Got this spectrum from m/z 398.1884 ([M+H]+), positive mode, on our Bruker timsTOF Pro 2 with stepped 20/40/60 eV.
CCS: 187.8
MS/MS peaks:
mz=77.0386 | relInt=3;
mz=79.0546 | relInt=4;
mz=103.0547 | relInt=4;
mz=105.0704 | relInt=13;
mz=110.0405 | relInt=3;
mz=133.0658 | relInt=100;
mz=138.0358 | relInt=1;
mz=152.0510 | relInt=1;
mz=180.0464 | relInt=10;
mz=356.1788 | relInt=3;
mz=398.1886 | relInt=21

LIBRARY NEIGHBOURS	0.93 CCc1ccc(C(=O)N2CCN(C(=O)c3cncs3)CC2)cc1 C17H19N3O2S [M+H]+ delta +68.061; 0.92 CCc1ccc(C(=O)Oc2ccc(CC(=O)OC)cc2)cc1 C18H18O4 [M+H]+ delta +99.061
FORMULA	C22H24FN3O3
FRAGMENTS	180.0464 C9H7FNO2+, 105.0704 C8H9+, 103.0547 C8H7+
DIAGNOSTIC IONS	77.0386 = phenyl
GROUPS	amide, benzene ring, piperazine, aryl fluoride
NAME	N-{3-[4-(4-ethylbenzoyl)piperazine-1-carbonyl]-4-fluorophenyl}acetamide
SMILES	CCc1ccc(C(=O)N2CCN(C(=O)c3cc(NC(C)=O)ccc3F)CC2)cc1
